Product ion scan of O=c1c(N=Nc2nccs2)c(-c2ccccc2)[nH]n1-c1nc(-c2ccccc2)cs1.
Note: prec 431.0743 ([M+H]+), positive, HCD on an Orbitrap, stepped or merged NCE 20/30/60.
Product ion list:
Mass|RelativeIntensity
91.0542|0.04
104.0493|0.23
111.9963|0.03
116.0495|0.03
129.0334|1.00
134.0185|0.03
135.0263|0.05
157.0395|0.02
160.0215|0.11
187.0325|0.26
205.0430|0.14
262.0685|0.05
319.0775|0.04
346.0755|0.41
431.0743|0.08
